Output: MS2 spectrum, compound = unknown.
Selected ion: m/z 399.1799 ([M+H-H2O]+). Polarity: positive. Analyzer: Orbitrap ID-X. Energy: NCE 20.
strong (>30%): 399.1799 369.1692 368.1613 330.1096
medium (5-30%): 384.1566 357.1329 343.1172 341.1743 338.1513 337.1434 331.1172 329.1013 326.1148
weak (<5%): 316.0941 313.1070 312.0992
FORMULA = C23H28O7
SMILES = c12c(cc(OC)c(OC)c1OC)C(O)C(C)C(C)Cc1cc3c(c(OC)c1-2)OCO3
NAME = Gomisin O
